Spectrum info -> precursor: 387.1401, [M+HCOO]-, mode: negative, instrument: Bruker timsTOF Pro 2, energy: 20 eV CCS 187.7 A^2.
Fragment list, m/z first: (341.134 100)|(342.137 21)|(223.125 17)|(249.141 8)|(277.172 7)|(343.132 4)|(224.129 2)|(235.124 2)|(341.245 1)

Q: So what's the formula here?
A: C16H23FN2O3S
Q: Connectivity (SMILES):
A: CC(C)C(NC(=O)CN1CCS(=O)(=O)CC1)c1ccc(F)cc1
